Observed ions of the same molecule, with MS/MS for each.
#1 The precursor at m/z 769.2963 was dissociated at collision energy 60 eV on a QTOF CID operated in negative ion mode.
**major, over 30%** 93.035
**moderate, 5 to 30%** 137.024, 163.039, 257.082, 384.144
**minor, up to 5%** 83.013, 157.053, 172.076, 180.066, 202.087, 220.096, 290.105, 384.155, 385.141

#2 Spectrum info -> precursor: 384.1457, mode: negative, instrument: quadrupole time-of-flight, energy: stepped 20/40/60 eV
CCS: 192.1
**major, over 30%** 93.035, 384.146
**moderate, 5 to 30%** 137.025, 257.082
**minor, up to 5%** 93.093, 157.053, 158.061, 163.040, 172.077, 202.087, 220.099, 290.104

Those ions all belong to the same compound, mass 385.1518 from 769.2963 as [2M-H]-, 385.1530 from 384.1457 as [M-H]-.
Formula	C21H23NO6
Fragments	from the [2M-H]- precursor, 384.144 C21H22NO6-, 257.082 C15H13O4-, 163.039 C9H7O3-, 137.024 C7H5O3-, 93.035 C6H5O-
Smiles	C1C(CC(=O)O)OCCN1C(=O)c1ccccc1OCCOc1ccccc1
